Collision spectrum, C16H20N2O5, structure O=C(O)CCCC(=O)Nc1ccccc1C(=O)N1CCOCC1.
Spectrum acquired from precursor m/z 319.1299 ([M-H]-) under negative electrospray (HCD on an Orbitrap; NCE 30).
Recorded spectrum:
m/z RelativeIntensity Ion
69.034 50 C4H5O-
86.061 3 C4H8NO-
92.050 2 C6H6N-
113.024 53 C5H5O3-
136.040 100
144.045 3 C9H6NO-
146.060 14 C9H8NO-
160.040 3 C9H6NO2-
188.071 19 C11H10NO2-
205.097 46 C11H13N2O2-
206.081 10 C11H12NO3-
232.060 45 C12H10NO4-
259.108 4 C14H15N2O3-
275.139 13 C15H19N2O3-
301.118 5 C16H17N2O4-
319.129 48 C16H19N2O5-
